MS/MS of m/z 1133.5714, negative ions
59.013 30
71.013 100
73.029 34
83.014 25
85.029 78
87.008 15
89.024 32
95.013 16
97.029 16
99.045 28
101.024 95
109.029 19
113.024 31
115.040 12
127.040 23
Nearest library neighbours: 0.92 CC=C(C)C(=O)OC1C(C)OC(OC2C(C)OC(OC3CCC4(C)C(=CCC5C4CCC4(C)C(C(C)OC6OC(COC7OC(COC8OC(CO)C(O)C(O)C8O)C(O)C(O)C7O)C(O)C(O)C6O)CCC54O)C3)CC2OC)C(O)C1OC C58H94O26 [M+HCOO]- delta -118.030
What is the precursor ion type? [M+HCOO]-
Elemental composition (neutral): C54H88O22
Can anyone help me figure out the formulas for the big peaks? 113.024 C5H5O3-, 101.024 C4H5O3-, 99.045 C5H7O2-, 89.024 C3H5O3-, 85.029 C4H5O2-, 73.029 C3H5O2-, 71.013 C3H3O2-, 59.013 C2H3O2-
Compound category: Lipids and lipid-like molecules > Prenol lipids > Terpene glycosides
Candidate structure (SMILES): CC1OC(OC2C(OC3CCC4(C)C(CCC5(C)C4C=CC46OCC7(CCC(C)(C)CC74)C(OC4OC(C)C(O)C(O)C4O)CC56C)C3(C)CO)OC(CO)C(O)C2OC2OC(CO)C(O)C(O)C2O)C(O)C(O)C1O
Which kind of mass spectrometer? Orbitrap ID-X
Collision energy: merged NCE 15/20/60
